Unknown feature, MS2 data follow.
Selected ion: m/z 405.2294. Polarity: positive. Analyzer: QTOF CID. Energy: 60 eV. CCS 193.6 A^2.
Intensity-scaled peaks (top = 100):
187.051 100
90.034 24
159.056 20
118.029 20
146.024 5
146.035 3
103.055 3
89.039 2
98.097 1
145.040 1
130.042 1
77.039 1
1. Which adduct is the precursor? [M+H]+
2. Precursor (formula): C24H29N4O2+
3. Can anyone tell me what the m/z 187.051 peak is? C10H7N2O2+
4. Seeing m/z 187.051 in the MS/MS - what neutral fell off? C14H22N2
5. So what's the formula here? C24H28N4O2
6. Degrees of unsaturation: 13
7. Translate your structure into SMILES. Cc1nnc(-c2ccc(C(=O)NCc3ccc(CN4CCCCCC4)cc3)cc2)o1
8. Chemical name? N-({4-[(azepan-1-yl)methyl]phenyl}methyl)-4-(5-methyl-1,3,4-oxadiazol-2-yl)benzamide
